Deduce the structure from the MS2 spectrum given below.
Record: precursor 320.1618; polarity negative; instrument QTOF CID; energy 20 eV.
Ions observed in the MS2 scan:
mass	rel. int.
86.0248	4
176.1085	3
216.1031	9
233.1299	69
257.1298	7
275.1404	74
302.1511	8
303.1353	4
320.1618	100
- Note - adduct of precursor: [M-H]-
- Anyone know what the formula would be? C16H23N3O4
- Assigned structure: C(=O)(NCC(=O)NCC(O)C(N)=O)c1ccc(C(C)(C)C)cc1
- Chemical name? 3-{2-[(4-tert-butylphenyl)formamido]acetamido}-2-hydroxypropanamide
